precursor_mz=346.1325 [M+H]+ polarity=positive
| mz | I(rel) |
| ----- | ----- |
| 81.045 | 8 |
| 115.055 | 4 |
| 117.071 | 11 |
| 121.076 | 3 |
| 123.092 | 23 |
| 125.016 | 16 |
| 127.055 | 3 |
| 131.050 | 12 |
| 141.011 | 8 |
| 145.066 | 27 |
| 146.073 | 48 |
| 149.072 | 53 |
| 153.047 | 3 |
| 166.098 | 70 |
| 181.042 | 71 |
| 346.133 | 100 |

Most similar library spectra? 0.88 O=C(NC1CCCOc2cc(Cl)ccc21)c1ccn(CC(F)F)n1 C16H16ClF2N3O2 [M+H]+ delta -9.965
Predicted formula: C18H20ClN3O2
2D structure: O=C(NC1CCCOc2c(Cl)cccc21)c1cnn2c1CCCC2
Instrument: Bruker timsTOF Pro 2
Collision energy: stepped 20/40/60 eV
CCS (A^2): 184.3
